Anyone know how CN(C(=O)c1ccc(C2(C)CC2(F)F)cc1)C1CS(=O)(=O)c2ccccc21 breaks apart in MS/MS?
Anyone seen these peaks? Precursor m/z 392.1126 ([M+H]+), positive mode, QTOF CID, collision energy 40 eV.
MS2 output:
195.062 100 C11H9F2O+
145.065 81
167.067 27 C10H9F2+
147.061 18
176.108 5
103.054 4 C8H7+
127.054 3 C10H7+
127.036 3
115.055 2 C9H7+
180.039 2 C10H6F2O+
146.053 2 C10H7F+
226.104 2 C12H14F2NO+
CCS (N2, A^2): 192.4
